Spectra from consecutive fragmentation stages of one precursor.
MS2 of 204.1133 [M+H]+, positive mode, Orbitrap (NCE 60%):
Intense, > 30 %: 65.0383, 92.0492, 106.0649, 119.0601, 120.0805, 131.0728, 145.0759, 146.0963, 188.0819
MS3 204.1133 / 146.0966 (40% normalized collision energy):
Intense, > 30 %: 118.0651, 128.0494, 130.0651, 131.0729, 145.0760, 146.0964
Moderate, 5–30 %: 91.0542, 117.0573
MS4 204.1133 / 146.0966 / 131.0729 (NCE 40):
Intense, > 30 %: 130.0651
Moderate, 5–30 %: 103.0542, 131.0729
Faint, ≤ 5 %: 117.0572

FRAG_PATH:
C11H14N3O+, minus CH2N2O gives C10H12N+, minus CH3 gives C9H9N+
What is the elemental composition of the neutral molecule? C11H13N3O. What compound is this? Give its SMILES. c1cc(C2=NNC(=O)CC2C)ccc1N.
